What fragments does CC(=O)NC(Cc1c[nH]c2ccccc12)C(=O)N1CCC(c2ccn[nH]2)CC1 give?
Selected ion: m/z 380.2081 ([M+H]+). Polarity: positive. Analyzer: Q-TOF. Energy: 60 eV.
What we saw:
Big peaks: m/z 152.1187 [C8H14N3+] 159.0920 [C10H11N2+] 150.1031 [C8H12N3+] 132.0812 [C9H10N+] 135.0924 [C8H11N2+]
Mid-size peaks: m/z 142.0655 [C10H8N+] 170.0602 [C11H8NO+] 130.0648 [C9H8N+] 95.0607 [C5H7N2+] 81.0451 [C4H5N2+] 109.0762 [C6H9N2+] 169.0766 [C11H9N2+] 123.0917 [C7H11N2+] 115.0547 [C9H7+] 117.0578 [C8H7N+] 107.0606 [C6H7N2+] 118.0642 [C8H8N+] 158.0846 [C10H10N2+]
Small peaks: m/z 84.0813 [C5H10N+] 183.0919 [C12H11N2+]
Ion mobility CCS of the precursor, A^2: 188.7
